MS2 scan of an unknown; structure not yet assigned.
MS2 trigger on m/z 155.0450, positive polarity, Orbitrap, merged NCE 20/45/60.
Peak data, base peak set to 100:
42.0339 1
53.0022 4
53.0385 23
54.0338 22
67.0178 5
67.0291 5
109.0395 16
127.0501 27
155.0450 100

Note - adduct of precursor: [M+H]+
Mass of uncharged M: 154.0378
Assign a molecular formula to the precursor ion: C6H7N2O3+
Major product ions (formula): 127.0501 C5H7N2O2+; 109.0395 C5H5N2O+; 67.0291 C3H3N2+
Identify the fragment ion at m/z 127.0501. C5H7N2O2+
What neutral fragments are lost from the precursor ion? CO (carbon monoxide) to 127.0501, CH2O2 (formic acid (or H2O + CO)) to 109.0395
Best-fit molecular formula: C6H6N2O3
Note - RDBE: 5
What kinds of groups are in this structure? carboxylic acid
Assigned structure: Cc1cc(=O)c(C(=O)O)n[nH]1
